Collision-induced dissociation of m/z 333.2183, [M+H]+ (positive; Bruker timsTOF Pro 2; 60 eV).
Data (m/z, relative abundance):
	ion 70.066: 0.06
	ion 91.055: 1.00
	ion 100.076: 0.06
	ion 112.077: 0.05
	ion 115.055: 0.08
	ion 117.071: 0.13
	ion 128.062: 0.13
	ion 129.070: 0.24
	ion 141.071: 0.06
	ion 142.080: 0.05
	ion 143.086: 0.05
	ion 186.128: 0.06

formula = C19H28N2O3
groups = amide; alcohol; tertiary amine; benzene ring; morpholine; pyrrolidine
smiles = c1ccccc1CC1(CO)CCCN1CCC(=O)N1CCOCC1
